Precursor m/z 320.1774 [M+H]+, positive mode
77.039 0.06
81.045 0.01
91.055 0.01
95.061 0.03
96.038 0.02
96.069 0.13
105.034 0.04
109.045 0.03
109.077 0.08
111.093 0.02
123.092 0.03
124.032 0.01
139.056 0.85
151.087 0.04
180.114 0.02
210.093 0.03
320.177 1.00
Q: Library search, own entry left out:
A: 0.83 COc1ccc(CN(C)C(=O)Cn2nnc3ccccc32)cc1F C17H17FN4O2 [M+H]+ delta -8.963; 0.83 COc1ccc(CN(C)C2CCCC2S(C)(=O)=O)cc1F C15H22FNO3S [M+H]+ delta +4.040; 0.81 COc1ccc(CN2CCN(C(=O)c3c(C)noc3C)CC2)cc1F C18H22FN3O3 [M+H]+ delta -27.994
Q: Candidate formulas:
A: C17H22FN3O2 (+1.6 ppm), C17H25N3OS (-5.4 ppm), C14H26FN3O2S (-8.9 ppm), C15H21F4N3 (+9.3 ppm), C12H20F3N7 (-9.7 ppm); 21 CHNOPSFCl formulas within 10 ppm
Q: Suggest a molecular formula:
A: C17H22FN3O2
Q: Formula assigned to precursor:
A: C17H23FN3O2+
Q: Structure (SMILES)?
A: COc1ccc(CN(C)C(=O)Cn2ccnc2C(C)C)cc1F
Q: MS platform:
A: Bruker timsTOF Pro 2
Q: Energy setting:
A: 20/40/60 eV combined
Q: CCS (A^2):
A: 175.3
